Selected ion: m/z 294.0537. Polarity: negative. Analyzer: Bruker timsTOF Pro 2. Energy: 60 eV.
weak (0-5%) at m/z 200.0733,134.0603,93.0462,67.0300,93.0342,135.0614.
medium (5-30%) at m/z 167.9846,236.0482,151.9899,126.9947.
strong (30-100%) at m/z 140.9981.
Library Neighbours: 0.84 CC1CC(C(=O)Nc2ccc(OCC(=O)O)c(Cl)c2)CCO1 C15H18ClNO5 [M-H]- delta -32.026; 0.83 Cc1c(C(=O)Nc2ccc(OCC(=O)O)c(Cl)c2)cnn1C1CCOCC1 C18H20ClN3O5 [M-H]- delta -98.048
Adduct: [M-H]-
Formula: C14H14ClNO4
Precursor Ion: C14H13ClNO4-
Rdbe: 8
Smiles: O=C(O)COc1ccc(NC(=O)C2CC=CC2)cc1Cl
Name: 2-[2-chloro-4-(cyclopent-3-ene-1-amido)phenoxy]acetic acid
